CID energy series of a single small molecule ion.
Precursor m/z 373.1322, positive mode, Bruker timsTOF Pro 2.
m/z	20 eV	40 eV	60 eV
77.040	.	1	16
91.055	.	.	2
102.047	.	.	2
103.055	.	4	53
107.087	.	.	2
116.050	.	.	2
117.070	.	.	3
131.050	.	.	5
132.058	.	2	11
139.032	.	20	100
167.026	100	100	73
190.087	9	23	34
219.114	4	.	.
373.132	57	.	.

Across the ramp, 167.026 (C9H8ClO+) is the base peak at the low end and 139.032 (C8H8Cl+) at the high end.
Q: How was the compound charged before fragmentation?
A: [M+H]+
Q: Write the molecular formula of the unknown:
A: C20H21ClN2O3
Q: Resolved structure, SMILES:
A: C(NC(=O)c1cc2c([nH]c1=O)CCCCC2)c1cc(Cl)cc2c1OCC2
